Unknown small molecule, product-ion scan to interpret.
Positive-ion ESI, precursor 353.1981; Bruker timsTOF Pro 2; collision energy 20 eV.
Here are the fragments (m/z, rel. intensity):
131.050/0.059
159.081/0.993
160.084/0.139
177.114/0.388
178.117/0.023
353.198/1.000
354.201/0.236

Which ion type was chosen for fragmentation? [M+H]+
Enter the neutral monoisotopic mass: 352.1899
Best-matching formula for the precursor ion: C20H25N4O2+
Which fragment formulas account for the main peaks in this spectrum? 177.114 C9H13N4+; 159.081 C11H11O+; 131.050 C9H7O+
What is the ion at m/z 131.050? C9H7O+
What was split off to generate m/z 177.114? C11H12O2
Which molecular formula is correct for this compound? C20H24N4O2
Unsaturation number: 11
What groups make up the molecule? amide; benzene ring; piperidine; pyrazole
What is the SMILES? NC(=O)c1c[nH]nc1C1CCCN(C(=O)c2ccc(C3CCC3)cc2)C1
Known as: 3-[1-(4-cyclobutylbenzoyl)piperidin-3-yl]-1H-pyrazole-4-carboxamide
